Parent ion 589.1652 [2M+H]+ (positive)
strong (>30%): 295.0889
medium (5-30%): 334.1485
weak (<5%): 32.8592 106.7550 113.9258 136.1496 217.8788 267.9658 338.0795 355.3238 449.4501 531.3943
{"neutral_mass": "294.0787", "formula": "C12H14N4O3S", "precursor_ion": "C24H29N8O6S2+", "instrument": "Bruker timsTOF Pro 2", "collision_energy": "20 eV", "ccs": "285.9"}
